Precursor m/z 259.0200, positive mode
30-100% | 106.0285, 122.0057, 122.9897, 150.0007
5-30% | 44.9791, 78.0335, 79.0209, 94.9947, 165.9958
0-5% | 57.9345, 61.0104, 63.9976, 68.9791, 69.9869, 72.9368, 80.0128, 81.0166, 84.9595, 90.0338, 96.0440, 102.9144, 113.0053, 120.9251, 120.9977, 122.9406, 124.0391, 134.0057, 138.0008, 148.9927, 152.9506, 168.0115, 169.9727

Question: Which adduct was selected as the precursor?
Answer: [M+H]+
Question: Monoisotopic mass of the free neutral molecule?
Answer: 258.0133
Question: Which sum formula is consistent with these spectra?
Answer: C9H10N2O3S2
Question: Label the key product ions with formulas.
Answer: 150.0007 C7H4NOS+; 148.9927 C7H3NOS+; 122.0057 C6H4NS+
Question: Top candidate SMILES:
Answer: CCOc1ccc2nc(S(N)(=O)=O)sc2c1
Question: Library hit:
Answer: ethoxzolamide
Question: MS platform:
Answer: Orbitrap ID-X
Question: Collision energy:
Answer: 60% (normalized)
